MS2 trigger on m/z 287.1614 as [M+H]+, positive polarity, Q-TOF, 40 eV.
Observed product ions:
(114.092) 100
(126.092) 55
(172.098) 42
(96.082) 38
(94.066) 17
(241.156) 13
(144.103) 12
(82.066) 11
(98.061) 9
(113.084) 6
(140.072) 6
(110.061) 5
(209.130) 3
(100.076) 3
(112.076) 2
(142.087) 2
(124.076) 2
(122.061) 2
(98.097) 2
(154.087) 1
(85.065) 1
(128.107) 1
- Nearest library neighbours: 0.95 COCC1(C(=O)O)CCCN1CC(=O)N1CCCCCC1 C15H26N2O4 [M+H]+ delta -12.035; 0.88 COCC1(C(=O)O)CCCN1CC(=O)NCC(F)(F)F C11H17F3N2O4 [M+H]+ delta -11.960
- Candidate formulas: C10H23FN2O6 (+0.4 ppm), C11H19FN6O2 (-4.3 ppm), C13H22N2O5 (+4.4 ppm), C11H24F2N2O2S (+5.1 ppm), C16H27ClS (+6.7 ppm); 18 CHNOPSFCl formulas within 10 ppm
- Assigned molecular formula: C13H22N2O5
- Structure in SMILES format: COCC1(C(=O)O)CCCN1CC(=O)N1CCOCC1
